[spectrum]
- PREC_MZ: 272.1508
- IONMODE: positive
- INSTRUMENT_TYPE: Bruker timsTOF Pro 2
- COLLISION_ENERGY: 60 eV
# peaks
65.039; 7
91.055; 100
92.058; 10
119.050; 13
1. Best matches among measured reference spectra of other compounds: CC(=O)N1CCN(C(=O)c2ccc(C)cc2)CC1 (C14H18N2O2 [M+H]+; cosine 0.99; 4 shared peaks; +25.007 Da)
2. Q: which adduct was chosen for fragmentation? [M+H]+
3. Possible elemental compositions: C14H17N5O (+0.8 ppm), C10H22FNO6 (+1.5 ppm), C12H22N3O2P (-5.3 ppm), C13H22ClN3O (-6.0 ppm), C8H19F2N5O3 (-7.6 ppm); 14 CHNOPSFCl formulas within 10 ppm
4. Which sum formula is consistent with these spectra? C14H17N5O
5. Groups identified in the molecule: amide, benzene ring
6. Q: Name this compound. N-[1-(1-cyclopropyl-1H-1,2,3,4-tetrazol-5-yl)ethyl]-4-methylbenzamide
7. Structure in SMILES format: n1nnn(C2CC2)c1C(C)NC(=O)c1ccc(C)cc1
